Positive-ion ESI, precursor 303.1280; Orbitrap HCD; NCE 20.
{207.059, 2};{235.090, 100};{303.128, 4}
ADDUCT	[M+H]+
CANDIDATE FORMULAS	C7H20ClFN8S (+1.0 ppm), C15H24ClO2P (+1.6 ppm), C15H18N4OS (+2.0 ppm), C10H13F3N8 (-2.7 ppm); 19 CHNOPSFCl formulas within 5 ppm
FORMULA	C15H18N4OS
FRAGMENTS	235.090 C12H15N2OS+
SMILES	CCOc1cccc2sc(NCCCn3ccnc3)nc12
